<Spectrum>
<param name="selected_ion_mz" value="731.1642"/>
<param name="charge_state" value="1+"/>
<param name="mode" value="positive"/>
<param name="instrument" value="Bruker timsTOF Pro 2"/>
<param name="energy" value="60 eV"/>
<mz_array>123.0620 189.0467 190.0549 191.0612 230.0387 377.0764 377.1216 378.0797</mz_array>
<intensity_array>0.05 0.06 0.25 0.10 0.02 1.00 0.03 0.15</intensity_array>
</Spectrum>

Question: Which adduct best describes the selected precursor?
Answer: [2M+Na]+
Question: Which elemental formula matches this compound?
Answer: C16H19FN2O2S2
Question: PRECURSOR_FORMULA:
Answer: C32H38F2N4NaO4S4+
Question: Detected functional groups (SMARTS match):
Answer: sulfonamide; benzene ring; piperidine; thiazole; aryl fluoride
Question: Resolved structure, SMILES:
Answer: Cc1ccc(CS(=O)(=O)N2CCCCC2c2nccs2)cc1F
